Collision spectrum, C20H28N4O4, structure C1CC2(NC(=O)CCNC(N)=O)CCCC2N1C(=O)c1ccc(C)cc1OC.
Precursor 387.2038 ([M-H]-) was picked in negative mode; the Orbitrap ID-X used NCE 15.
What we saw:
mz,intensity,formula
41.998,19,CNO-
261.048,9,
327.171,13,C19H23N2O3-
344.198,100,C19H26N3O3-
387.204,5,C20H27N4O4-
